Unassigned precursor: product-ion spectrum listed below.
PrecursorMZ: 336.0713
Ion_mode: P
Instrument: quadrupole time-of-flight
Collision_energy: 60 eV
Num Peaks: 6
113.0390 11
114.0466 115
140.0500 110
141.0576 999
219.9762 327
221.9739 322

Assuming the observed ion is [M+H]+, M is 336.0713 - 1.0073 = 335.0640 Da.
Elemental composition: C15H18BrN3O, +2.1 ppm, RDBE 8.
Fragments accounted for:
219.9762 C10H7BrN+, loss of C5H12N2O
141.0576 C10H7N+, loss of C5H12BrN2O
140.0500 C10H6N+, loss of C5H13BrN2O
Pieces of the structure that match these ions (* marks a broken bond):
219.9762 *Cc1cc(Br)cc2cccnc12
141.0576 *Cc1cc(*)cc2cccnc12
140.0500 *Cc1cc(*)cc2cccnc12
The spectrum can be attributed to 2-{[(6-bromoquinolin-8-yl)methyl]amino}-2-methylbutanamide, C15H18BrN3O, CCC(C)(NCc1cc(Br)cc2cccnc12)C(N)=O.
The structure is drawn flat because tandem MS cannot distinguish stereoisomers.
